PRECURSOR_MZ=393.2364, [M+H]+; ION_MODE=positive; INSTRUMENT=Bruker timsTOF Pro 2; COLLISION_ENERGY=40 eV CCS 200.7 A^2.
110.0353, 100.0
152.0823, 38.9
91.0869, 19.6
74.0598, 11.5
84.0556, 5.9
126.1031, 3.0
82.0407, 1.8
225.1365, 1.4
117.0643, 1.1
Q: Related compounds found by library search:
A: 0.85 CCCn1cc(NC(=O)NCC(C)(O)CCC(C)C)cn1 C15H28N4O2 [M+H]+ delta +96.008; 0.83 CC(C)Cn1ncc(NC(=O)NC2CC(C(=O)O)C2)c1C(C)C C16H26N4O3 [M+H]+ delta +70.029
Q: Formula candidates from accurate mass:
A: C17H28N8O3 (+1.8 ppm), C15H30F2N8S (+2.3 ppm), C22H30F2N2O2 (+4.1 ppm); 50 CHNOPSFCl formulas within 10 ppm
Q: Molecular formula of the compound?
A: C17H28N8O3
Q: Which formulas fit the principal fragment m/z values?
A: 152.0823 C7H10N3O+; 110.0353 C4H4N3O+; 91.0869 C3H11N2O+; 84.0556 C3H6N3+; 74.0598 C3H8NO+
Q: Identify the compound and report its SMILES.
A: OC(CNC(=O)Nc1ccnn1C(C)C)CNC(=O)Nc1ccnn1C(C)C
